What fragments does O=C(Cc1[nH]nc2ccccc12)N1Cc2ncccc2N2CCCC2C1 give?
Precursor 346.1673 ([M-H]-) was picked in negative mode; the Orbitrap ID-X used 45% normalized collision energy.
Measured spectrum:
n	m/z	Abundance
1	41.9981	2
2	101.0391	16
3	117.0454	2
4	131.0608	12
5	133.0765	3
6	147.0557	40
7	157.0400	100
8	175.0509	2
